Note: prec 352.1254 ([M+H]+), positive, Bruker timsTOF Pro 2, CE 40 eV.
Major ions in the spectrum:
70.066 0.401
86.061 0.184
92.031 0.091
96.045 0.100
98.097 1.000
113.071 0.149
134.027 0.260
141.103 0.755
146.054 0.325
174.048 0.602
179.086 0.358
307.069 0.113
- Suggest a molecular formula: C12H19F2N5O3S
- SMILES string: CCNS(=O)(=O)C1CCN(C(=O)Nc2cnn(CC(F)F)c2)C1
